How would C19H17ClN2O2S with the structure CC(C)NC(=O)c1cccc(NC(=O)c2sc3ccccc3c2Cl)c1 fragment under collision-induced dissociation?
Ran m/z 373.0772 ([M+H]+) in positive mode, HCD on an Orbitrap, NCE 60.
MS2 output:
DOMINANT (> 30 %) | 194.9665
INTERMEDIATE (5–30 %) | 251.0398	314.0037	253.0288
MINOR (≤ 5 %) | 286.0091	166.9715	250.0321	254.0361
